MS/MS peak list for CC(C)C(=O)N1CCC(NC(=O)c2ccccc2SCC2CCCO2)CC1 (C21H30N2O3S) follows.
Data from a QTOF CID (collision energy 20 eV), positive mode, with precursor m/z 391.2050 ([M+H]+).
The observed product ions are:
peaks = [(305.132, 100), (391.205, 75), (87.044, 43), (137.006, 17), (307.139, 12), (221.063, 10)]
